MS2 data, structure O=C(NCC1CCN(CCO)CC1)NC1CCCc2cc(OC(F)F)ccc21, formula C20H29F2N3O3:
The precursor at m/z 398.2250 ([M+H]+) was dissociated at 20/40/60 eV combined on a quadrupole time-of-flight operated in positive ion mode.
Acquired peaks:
- tall (above 30% of base peak): 185.130 [C9H17N2O2+],197.078 [C11H11F2O+],398.227 [C20H30F2N3O3+]
- medium (5-30%): 147.081,142.124 [C8H16NO+],129.071,167.119,202.156 [C9H20N3O2+]
- short (below 5%): 149.077,157.067,128.063,109.046
